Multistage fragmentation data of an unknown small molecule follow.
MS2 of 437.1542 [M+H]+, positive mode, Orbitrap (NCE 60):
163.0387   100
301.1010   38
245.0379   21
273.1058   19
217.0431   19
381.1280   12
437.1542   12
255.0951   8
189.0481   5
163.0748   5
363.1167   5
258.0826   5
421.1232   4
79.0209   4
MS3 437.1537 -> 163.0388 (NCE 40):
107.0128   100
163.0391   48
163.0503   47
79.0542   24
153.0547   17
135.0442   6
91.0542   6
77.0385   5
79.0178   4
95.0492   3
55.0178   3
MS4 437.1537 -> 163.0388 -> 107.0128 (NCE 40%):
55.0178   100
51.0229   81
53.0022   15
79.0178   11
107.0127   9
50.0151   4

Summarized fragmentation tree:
C24H25N2O4S+ -(C15H18N2OS)-> C9H7O3+ -(C3H4O)-> C6H3O2+
Q: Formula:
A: C24H24N2O4S
Q: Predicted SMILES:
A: O=C(c1ccc2c(c1)OCCO2)c1sc2nc3c(c(CC)c2c1N)C(=O)CC(C)(C)C3
